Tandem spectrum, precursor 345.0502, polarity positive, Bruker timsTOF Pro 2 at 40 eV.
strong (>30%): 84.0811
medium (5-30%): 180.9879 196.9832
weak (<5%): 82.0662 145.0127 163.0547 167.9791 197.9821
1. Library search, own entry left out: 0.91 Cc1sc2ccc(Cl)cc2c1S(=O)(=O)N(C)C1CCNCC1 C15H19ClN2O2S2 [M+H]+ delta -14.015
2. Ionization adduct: [M+H]+
3. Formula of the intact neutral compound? C14H17ClN2O2S2
4. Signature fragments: 84.0811 = tetrahydropyridinium (piperidine type)
5. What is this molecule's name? 5-chloro-2-methyl-N-(piperidin-3-yl)-1-benzothiophene-3-sulfonamide
6. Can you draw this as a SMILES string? Cc1sc2ccc(Cl)cc2c1S(=O)(=O)NC1CCCNC1
